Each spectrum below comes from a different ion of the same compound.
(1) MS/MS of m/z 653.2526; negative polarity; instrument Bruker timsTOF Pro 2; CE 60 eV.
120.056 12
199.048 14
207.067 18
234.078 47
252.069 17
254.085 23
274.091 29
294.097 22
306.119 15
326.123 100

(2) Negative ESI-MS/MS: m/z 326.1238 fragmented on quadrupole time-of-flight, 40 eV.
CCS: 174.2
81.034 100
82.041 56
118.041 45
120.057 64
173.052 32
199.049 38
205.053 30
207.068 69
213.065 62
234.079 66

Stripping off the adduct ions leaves 327.1299 from 653.2526 as [2M-H]-, 327.1311 from 326.1238 as [M-H]-.
1. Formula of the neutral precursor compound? C14H16F3N5O
2. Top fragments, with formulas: from the [2M-H]- precursor, 326.123 C14H15F3N5O-, 294.097 C13H11F3N5-, 274.091 C13H10F2N5-, 254.085 C13H9FN5-, 120.056 C6H6N3-
3. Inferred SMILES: C(c1ccc(C(F)(F)F)cn1)N1CC(OC)CC1c1ncn[nH]1
4. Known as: 2-{[(2S,4R)-4-methoxy-2-(1H-1,2,4-triazol-5-yl)pyrrolidin-1-yl]methyl}-5-(trifluoromethyl)pyridine
